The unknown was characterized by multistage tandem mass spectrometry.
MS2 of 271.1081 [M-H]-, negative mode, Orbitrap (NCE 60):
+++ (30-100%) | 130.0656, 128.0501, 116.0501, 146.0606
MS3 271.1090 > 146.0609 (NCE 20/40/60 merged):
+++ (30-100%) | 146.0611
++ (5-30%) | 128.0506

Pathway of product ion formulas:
C15H15N2O3- -(C6H7NO2)-> C9H8NO-
Question: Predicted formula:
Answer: C15H16N2O3
Question: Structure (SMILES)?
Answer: c1c(C(=O)O)c2ccccc2n1CC(=O)N1CCCC1
